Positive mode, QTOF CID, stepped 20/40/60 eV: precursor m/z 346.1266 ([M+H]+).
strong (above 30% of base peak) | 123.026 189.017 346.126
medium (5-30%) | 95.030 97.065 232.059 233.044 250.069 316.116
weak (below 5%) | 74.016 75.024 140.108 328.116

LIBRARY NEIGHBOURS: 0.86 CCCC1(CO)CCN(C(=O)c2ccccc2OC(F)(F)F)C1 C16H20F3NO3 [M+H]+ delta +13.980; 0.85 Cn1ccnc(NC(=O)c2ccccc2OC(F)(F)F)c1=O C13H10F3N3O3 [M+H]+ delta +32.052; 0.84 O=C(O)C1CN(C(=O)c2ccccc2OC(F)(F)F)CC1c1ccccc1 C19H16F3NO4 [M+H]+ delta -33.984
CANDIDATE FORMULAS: C16H18F3NO4 (+1.5 ppm), C9H24ClN7OS2 (+6.1 ppm), C14H18ClF2N5O (+7.3 ppm), C14H26ClF2NS2 (+8.7 ppm), C11H16F5N5O2 (-9.0 ppm); 67 CHNOPSFCl formulas within 10 ppm
FORMULA: C16H18F3NO4
FRAGMENTS: 233.044 C10H8F3O3+; 189.017 C8H4F3O2+; 97.065 C6H9O+
SMILES: O=C(c1ccccc1OC(F)(F)F)N1CCOC2(CCOCC2)C1
